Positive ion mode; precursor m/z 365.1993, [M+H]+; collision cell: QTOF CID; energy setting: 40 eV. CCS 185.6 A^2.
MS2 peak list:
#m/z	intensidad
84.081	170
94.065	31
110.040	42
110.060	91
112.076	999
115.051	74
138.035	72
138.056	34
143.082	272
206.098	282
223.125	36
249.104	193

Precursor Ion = C18H26FN4O3+
Fragments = 206.098 C12H13FNO+; 143.082 C6H11N2O2+; 112.076 C6H10NO+
Formula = C18H25FN4O3
Rdbe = 8
Groups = amide; urea; benzene ring; piperidine; aryl fluoride
Smiles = CCN(C)C(=O)CNC(=O)N1CCC(C(=O)Nc2ccc(F)cc2)CC1
